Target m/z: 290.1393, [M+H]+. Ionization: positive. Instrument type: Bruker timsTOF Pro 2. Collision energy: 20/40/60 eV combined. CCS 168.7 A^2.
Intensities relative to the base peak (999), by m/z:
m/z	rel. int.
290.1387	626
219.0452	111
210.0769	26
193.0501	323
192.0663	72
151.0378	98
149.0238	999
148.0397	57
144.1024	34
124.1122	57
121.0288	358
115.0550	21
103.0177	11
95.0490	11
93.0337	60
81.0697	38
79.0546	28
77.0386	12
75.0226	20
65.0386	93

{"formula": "C16H19NO4", "smiles": "O=C(O)c1cccc(C(=O)N2CCOC3CCCCC32)c1"}
